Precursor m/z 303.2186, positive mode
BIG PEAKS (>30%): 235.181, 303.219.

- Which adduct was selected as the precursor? [M+H]+
- Neutral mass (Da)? 302.2107
- Which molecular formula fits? C17H26N4O
- Which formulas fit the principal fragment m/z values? 235.181 C14H23N2O+
- Functional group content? urea; imidazole
- Predicted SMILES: O=C(NCCCn1ccnc1)N1CC2CC3CC(C2)CC1C3
- Which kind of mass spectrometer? Bruker timsTOF Pro 2
- Energy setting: 20 eV
- Collision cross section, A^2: 180.2
